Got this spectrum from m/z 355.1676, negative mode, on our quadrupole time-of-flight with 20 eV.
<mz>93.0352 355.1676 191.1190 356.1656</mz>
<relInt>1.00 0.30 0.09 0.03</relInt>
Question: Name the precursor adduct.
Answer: [M-H]-
Question: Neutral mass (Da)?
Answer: 356.1736
Question: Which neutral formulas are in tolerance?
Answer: C12H26ClFN6O3 (+2.8 ppm), C20H24N2O4 (+3.6 ppm), C10H26Cl2N10 (+8.4 ppm), C14H29FN2O5S (-9.1 ppm), C14H29ClN2O6 (+9.7 ppm); 58 CHNOPSFCl formulas within 10 ppm
Question: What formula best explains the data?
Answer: C20H24N2O4
Question: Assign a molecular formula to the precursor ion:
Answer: C20H23N2O4-
Question: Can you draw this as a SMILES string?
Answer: COc1cccc(N2CCN(CCOc3ccccc3C(=O)O)CC2)c1
